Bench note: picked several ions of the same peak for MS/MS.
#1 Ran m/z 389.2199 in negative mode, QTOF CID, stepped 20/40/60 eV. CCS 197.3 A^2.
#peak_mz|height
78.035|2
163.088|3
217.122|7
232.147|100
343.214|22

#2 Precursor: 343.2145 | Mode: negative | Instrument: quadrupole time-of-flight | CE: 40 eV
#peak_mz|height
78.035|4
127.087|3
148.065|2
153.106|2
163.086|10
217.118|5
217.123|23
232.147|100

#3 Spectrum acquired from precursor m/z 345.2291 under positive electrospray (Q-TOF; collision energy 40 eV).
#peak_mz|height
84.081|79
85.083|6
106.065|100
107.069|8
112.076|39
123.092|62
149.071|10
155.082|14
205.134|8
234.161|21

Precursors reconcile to 344.2217 from 389.2199 as [M+HCOO]-; 344.2218 from 343.2145 as [M-H]-; 344.2218 from 345.2291 as [M+H]+.
1. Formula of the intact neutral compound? C19H28N4O2
2. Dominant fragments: from the [M+H]+ precursor, 234.161 C13H20N3O+; 123.092 C7H11N2+; 112.076 C6H10NO+; 106.065 C7H8N+; 84.081 C5H10N+
3. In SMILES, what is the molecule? CC(NC(=O)C1CCCN(C(=O)NC2CCCC2)C1)c1ccncc1
4. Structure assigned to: N1-cyclopentyl-N3-[1-(pyridin-4-yl)ethyl]piperidine-1,3-dicarboxamide
